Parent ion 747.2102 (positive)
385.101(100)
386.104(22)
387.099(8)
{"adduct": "[2M+Na]+", "neutral_mass": "362.1100", "formula": "C18H19FN2O3S", "instrument": "Bruker timsTOF Pro 2", "collision_energy": "40 eV", "ccs": "264.1"}
